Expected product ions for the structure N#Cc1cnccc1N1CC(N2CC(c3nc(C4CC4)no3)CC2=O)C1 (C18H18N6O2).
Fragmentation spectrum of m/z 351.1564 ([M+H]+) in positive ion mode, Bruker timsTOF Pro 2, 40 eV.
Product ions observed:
| m/z | Abundance (%) | label |
| --- | --- | --- |
| 132.0561 | 100 | C7H6N3+ |
| 158.0718 | 74 | C9H8N3+ |
| 241.1092 | 11 | C13H13N4O+ |
| 122.0606 | 9 | C7H8NO+ |
| 157.0643 | 7 |  |
| 131.0612 | 6 | C8H7N2+ |
| 105.0453 | 5 | C6H5N2+ |
| 187.0986 | 4 | C10H11N4+ |
Collision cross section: 191.1
